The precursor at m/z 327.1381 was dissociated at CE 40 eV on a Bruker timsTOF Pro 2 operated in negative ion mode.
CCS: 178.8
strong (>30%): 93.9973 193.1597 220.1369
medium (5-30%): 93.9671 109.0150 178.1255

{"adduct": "[M-H]-", "formula": "C15H24N2O4S", "smiles": "C(NS(C)(=O)=O)c1ccc(C(=O)N2CC(C)CCCC2C)o1"}
